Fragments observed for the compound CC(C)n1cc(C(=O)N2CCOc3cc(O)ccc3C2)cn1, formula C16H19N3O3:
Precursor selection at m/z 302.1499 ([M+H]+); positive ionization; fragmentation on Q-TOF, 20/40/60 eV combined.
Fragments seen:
> 95.0247/100 <C4H3N2O+>
> 137.0718/80 <C7H9N2O+>
> 180.1138/10 <C9H14N3O+>
> 302.1500/13 <C16H20N3O3+>
Ion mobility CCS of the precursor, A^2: 171.0
